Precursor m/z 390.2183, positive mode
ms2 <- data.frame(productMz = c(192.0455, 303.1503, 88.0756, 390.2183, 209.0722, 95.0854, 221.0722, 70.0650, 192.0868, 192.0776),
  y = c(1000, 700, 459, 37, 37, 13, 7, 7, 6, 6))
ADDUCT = [M+H]+
NEUTRAL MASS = 389.2115
FORMULA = C21H28FN3O3
FRAGMENTS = 303.1503 C17H20FN2O2+, 209.0722 C10H10FN2O2+, 192.0455 C10H7FNO2+, 88.0756 C4H10NO+
SMILES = O=C1CCc2cc(C(=O)NCC3(N4CCOCC4)CCCCC3)c(F)cc2N1
INSTRUMENT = Orbitrap ID-X
COLLISION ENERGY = NCE 30%
